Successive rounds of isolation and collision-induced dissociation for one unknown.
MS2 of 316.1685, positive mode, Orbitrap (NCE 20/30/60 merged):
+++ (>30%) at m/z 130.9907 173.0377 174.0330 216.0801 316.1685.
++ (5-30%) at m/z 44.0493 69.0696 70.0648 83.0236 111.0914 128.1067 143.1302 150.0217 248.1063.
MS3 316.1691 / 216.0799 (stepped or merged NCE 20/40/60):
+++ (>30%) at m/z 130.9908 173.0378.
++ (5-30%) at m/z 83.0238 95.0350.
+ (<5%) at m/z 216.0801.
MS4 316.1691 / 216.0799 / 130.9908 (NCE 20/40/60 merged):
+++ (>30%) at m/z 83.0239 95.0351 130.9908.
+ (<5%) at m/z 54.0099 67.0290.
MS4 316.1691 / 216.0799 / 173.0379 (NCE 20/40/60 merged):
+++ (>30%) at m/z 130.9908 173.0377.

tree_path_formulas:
C14H26N3O3S+, minus C6H12O gives C8H14N3O2S+, minus C5H11N gives C3H3N2O2S+
C14H26N3O3S+, minus C6H12O gives C8H14N3O2S+, minus C2H5N gives C6H9N2O2S+
State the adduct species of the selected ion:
[M+H]+
MolecularFormula:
C14H25N3O3S
Molecular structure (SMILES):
CC(C)C1CN(S(=O)(=O)c2cnn(C(C)C)c2)CCCO1
